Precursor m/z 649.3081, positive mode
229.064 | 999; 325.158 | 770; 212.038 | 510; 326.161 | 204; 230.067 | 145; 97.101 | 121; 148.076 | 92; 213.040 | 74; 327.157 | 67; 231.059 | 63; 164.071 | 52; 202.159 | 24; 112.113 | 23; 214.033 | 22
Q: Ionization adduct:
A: [2M+H]+
Q: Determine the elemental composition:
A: C16H24N2O3S
Q: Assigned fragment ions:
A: 229.064 C9H13N2O3S+, 212.038 C9H10NO3S+, 97.101 C7H13+
Q: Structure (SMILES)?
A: CC(=O)NCc1ccc(S(=O)(=O)NCC2CCCCC2)cc1
Q: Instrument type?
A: Bruker timsTOF Pro 2
Q: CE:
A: 40 eV
Q: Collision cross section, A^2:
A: 256.9
